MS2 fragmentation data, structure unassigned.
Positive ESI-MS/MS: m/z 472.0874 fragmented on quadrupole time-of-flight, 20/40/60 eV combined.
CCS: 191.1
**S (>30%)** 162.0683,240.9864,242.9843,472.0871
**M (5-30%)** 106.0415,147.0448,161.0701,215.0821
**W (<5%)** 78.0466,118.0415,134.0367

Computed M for [M+H]+: 472.0874 - 1.0073 = 471.0801
Allowing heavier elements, C22H22BrN3O4 fits at +1.6 ppm (RDBE 13).
Key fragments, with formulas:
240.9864 C10H10BrO2+, loss of C12H13N3O2
215.0821 C12H11N2O2+, loss of C10H12BrNO2
161.0701 C9H9N2O+, loss of C13H14BrNO3
Parts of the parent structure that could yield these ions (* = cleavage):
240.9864 *C(C)c1cc2c(cc1Br)OCCO2
215.0821 *C(=O)CCn1cnc2c(C)cccc2c1=O
161.0701 *n1cnc2c(C)cccc2c1=O
Result: N-[1-(7-bromo-2,3-dihydro-1,4-benzodioxin-6-yl)ethyl]-3-(8-methyl-4-oxo-3,4-dihydroquinazolin-3-yl)propanamide | C22H22BrN3O4 | c12cc(Br)c(C(C)NC(=O)CCn3cnc4c(C)cccc4c3=O)cc1OCCO2
